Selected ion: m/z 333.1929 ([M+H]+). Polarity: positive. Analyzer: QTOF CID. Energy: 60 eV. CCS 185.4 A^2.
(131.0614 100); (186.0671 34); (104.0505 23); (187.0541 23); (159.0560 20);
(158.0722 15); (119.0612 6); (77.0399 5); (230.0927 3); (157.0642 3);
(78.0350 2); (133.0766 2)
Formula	C17H24N4O3
Fragments	230.0927 C12H12N3O2+; 186.0671 C10H8N3O+; 159.0560 C9H7N2O+; 158.0722 C9H8N3+; 131.0614 C8H7N2+; 119.0612 C7H7N2+; 77.0399 C6H5+
Smiles	COCCN(CCN(C)C)C(=O)c1coc(-c2ccnc(C)c2)n1
Name	N-[2-(dimethylamino)ethyl]-N-(2-methoxyethyl)-2-(2-methylpyridin-4-yl)-1,3-oxazole-4-carboxamide
